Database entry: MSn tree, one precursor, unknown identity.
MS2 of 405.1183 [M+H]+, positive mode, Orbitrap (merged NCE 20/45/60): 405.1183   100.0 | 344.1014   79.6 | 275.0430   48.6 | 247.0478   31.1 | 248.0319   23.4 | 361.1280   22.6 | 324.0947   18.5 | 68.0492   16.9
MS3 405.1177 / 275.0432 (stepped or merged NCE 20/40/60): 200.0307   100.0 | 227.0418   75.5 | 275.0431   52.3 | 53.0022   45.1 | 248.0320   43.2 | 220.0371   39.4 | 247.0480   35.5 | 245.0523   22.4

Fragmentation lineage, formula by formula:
C19H16F3N4O3+, minus C5H10N2O2 gives C14H6F3N2O+
{"formula": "C19H15F3N4O3", "class": "Organoheterocyclic compounds > Diazanaphthalenes > Naphthyridines", "smiles": "NC1CCN(c2nc3c(cc2F)c(=O)c(C(=O)O)cn3-c2ccc(F)cc2F)C1", "name": "Tosufloxacin"}
